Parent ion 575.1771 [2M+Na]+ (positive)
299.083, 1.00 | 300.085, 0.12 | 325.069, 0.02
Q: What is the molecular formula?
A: C14H16N2O2S
Q: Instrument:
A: Bruker timsTOF Pro 2
Q: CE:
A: 20/40/60 eV combined
Q: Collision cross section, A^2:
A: 233.3
